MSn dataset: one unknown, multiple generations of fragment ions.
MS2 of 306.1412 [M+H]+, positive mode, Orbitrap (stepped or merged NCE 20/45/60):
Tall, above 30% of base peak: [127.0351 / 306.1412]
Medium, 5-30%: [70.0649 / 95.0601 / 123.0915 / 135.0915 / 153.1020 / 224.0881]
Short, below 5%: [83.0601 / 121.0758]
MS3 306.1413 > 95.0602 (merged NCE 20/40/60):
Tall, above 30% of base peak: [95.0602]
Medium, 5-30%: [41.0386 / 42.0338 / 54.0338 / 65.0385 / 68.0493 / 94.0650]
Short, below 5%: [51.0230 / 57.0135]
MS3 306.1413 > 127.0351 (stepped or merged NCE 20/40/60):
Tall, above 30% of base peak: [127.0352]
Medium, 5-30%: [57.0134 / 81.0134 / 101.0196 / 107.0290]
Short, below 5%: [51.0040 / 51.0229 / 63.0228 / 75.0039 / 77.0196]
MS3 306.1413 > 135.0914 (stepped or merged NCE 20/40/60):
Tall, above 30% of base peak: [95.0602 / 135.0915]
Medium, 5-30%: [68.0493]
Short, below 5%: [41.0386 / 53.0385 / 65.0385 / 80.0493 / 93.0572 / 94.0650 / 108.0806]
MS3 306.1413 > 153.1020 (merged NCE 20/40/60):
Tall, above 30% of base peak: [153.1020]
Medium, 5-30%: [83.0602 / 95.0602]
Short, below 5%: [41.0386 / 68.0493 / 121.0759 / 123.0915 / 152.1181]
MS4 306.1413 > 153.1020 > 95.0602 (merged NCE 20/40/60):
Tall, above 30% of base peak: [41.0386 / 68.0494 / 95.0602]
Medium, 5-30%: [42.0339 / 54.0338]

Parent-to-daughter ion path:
C16H18F2N3O+ -(C11H11F2NO)-> C5H7N2+
C16H18F2N3O+ -(C9H13N3O)-> C7H5F2+
C16H18F2N3O+ -(C8H7F2NO)-> C8H11N2+
formula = C16H17F2N3O
smiles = Cc1cnn(CC2CN(C(=O)Cc3ccc(F)cc3F)C2)c1
